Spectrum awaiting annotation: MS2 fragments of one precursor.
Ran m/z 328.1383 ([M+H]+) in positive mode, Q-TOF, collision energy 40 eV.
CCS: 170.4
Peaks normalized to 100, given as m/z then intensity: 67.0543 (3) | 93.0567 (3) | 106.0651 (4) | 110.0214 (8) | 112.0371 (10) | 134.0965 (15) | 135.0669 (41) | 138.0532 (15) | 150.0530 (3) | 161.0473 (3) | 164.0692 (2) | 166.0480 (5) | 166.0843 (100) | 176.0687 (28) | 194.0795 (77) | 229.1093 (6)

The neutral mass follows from [M+H]+ as 328.1383 - 1.0073 = 327.1310 Da.
Of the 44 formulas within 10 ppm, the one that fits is C14H16F3N5O (+1.0 ppm, RDBE 8).
Explaining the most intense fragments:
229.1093 C12H13N4O+, loss of C2H4F3N
194.0795 C8H11F3NO+, loss of C6H6N4
176.0687 C8H9F3N+, loss of C6H8N4O
166.0843 C7H11F3N+, loss of C7H6N4O
166.0480 C6H7F3NO+, loss of C8H10N4
138.0532 C5H7F3N+, loss of C9H10N4O
135.0669 C6H7N4+, loss of C8H10F3NO
112.0371 C3H5F3N+, loss of C11H12N4O
110.0214 C3H3F3N+, loss of C11H14N4O
Matched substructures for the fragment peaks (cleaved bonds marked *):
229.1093 *CCC(CC*)C(=O)Nc1ccnc2ccnn12
194.0795 *C(=O)C1CCN(CC(F)(F)F)CC1
166.0843 *C1CCN(CC(F)(F)F)CC1
135.0669 *Nc1ccnc2ccnn12
Identity: N-{pyrazolo[1,5-a]pyrimidin-7-yl}-1-(2,2,2-trifluoroethyl)piperidine-4-carboxamide, C14H16F3N5O, structure O=C(Nc1ccnc2ccnn12)C1CCN(CC(F)(F)F)CC1.
